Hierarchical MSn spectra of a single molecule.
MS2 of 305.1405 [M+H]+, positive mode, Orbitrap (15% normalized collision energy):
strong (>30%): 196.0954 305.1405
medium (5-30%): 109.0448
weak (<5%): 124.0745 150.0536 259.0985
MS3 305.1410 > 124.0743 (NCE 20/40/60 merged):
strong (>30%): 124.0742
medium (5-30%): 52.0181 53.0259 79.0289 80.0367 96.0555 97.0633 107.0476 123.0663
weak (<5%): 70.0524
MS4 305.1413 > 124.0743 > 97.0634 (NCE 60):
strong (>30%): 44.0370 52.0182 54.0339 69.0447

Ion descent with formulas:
C15H18FN4O2+ -(C10H10FO2)-> C5H8N4+ -(CHN)-> C4H7N3+
1. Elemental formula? C15H17FN4O2
2. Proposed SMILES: CCOC(=O)Nc1ccc(NCc2ccc(F)cc2)nc1N
3. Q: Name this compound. Flupirtine
